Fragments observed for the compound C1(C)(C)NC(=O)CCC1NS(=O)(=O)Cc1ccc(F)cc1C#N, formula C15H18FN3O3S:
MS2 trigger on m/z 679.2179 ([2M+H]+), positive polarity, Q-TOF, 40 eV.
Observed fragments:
126.093	6	C7H12NO+
323.086	4	C15H16FN2O3S+
340.113	100	C15H19FN3O3S+
CCS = 237.9
